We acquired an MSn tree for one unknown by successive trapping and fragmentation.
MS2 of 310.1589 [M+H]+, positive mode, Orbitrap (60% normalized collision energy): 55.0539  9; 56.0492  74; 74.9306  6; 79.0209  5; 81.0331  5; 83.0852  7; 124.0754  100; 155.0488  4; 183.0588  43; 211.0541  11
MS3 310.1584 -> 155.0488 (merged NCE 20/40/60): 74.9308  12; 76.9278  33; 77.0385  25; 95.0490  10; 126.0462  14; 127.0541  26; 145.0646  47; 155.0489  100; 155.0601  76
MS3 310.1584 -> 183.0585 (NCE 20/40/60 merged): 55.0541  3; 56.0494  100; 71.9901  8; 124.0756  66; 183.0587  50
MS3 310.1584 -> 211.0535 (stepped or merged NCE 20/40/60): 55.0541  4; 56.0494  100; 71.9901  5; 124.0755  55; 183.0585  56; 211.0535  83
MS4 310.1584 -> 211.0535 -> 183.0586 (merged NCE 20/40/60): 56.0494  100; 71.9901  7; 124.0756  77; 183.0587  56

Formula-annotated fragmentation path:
C15H24N3O2S+ -(C7H13NO)-> C8H11N2OS+
C15H24N3O2S+ -(C6H13N)-> C9H11N2O2S+ -(CO)-> C8H11N2OS+
{"formula": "C15H23N3O2S", "smiles": "CCc1c(C)[nH]c(SCC(=O)NC2CCCCC2)nc1=O"}
